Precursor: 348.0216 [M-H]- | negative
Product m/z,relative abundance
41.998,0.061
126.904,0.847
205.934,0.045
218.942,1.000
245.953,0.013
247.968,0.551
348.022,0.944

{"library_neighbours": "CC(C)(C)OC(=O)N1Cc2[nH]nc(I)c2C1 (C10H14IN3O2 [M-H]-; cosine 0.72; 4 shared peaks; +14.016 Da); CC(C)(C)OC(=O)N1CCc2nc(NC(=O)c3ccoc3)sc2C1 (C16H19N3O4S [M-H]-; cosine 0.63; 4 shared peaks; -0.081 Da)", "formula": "C11H16IN3O2", "fragments": "247.968 C6H7IN3-; 218.942 C5H4IN2-; 205.934 C4H3IN2-; 126.904 I-; 41.998 CNO-", "diagnostic_ions": "126.904 = iodide, 41.998 = cyanate", "smiles": "CC(C)(C)OC(=O)N1CCc2nc(I)[nH]c2C1", "instrument": "Orbitrap ID-X", "collision_energy": "merged NCE 20/45/60"}
